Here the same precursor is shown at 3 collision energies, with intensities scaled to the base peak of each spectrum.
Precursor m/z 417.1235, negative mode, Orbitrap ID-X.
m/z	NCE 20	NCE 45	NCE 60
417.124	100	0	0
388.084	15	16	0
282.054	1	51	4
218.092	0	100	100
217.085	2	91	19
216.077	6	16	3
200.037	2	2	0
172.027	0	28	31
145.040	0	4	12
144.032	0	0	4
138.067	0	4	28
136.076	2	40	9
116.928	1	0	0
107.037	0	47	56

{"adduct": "[M-H]-", "formula": "C19H22N4O5S", "smiles": "C(=O)(c1cn[nH]c1-c1cc(S(=O)(=O)Nc2ccc(OCC)cc2)c(C)o1)N(C)C", "name": "5-{4-[(4-ETHOXYPHENYL)SULFAMOYL]-5-METHYLFURAN-2-YL}-N,N-DIMETHYL-1H-PYRAZOLE-4-CARBOXAMIDE"}
